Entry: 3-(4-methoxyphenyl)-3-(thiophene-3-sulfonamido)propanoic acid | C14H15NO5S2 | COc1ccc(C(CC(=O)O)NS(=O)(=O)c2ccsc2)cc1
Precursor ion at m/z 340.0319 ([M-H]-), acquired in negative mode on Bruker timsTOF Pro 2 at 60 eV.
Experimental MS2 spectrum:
77.9662 <743> 82.9965 <134> 96.9997 <262>
98.0076 <158> 114.0014 <39> 161.9689 <999>
